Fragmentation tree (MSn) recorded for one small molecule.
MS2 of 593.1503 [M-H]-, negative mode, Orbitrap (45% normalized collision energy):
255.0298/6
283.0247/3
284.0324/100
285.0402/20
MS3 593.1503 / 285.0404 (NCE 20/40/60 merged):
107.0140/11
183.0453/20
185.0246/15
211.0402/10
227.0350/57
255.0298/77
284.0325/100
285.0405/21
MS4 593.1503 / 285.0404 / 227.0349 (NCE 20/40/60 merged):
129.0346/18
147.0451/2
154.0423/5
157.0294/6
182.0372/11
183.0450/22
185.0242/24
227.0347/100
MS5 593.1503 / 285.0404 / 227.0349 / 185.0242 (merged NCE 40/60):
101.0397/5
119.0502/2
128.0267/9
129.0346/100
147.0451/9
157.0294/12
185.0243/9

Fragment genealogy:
C27H29O15-, minus C12H20O9 gives C15H9O6-, minus C2H2O2 gives C13H7O4-, minus C2H2O gives C11H5O3-
Chemical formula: C27H30O15. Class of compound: Phenylpropanoids and polyketides > Flavonoids. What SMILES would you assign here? CC1OC(Oc2c(-c3ccc(O)cc3)oc3cc(O)cc(O)c3c2=O)C(OC2OC(CO)C(O)C(O)C2O)C(O)C1O. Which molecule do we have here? Kaempferol-3-O-glucosyl(1-2)rhamnoside. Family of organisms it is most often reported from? Ginkgoaceae.
